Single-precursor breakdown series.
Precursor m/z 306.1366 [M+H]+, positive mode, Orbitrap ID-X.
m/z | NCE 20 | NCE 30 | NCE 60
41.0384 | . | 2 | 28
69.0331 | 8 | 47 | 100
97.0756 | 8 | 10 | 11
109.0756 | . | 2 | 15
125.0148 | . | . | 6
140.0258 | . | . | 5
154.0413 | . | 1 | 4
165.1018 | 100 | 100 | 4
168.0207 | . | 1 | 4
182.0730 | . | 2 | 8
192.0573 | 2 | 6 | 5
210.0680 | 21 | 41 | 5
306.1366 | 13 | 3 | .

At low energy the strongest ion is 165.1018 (C9H13N2O+), but at high energy 69.0331 (C4H5O+) outgrows it.
Empirical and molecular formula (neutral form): C16H20ClN3O
Give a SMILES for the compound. Cc1cc(C)n(CC(C)C(=O)Nc2cc(Cl)ccc2C)n1
